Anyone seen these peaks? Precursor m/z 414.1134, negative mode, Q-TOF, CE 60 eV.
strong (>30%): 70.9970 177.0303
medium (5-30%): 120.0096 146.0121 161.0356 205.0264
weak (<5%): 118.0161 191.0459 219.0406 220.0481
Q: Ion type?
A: [M-H]-
Q: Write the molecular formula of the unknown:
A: C20H21N3O5S
Q: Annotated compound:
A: N-[4,5-dimethoxy-2-(methylcarbamoyl)phenyl]-4-methyl-2-(5-methylfuran-2-yl)-1,3-thiazole-5-carboxamide
Q: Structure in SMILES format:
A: CNC(=O)c1cc(OC)c(OC)cc1NC(=O)c1sc(-c2ccc(C)o2)nc1C
